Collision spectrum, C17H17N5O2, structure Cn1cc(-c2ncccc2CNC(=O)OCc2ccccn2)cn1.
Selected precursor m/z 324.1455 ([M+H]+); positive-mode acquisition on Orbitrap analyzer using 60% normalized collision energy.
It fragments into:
110.0597 1000 (C6H8NO+); 131.0601 598; 172.0869 557 (C10H10N3+); 145.0758 438; 92.0491 186 (C6H6N+); 144.0680 148; 157.0632 140 (C9H7N3+); 118.0648 90
